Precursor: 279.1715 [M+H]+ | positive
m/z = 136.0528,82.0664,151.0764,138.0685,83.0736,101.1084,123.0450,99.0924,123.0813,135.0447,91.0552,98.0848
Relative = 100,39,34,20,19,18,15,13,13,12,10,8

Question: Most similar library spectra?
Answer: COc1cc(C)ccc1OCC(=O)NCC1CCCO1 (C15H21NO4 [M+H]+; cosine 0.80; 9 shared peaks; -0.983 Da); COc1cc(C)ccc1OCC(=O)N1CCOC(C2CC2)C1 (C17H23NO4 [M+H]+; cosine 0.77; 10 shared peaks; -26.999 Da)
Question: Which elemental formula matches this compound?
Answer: C15H22N2O3
Question: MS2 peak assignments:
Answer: 151.0764 C9H11O2+; 138.0685 C8H10O2+; 136.0528 C8H8O2+; 123.0450 C7H7O2+; 101.1084 C5H13N2+; 99.0924 C5H11N2+; 83.0736 C5H9N+; 82.0664 C5H8N+
Question: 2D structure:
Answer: COc1cc(C)ccc1OCC(=O)N1CCCNCC1
Question: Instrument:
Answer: Bruker timsTOF Pro 2
Question: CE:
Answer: 40 eV
Question: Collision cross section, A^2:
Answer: 165.8
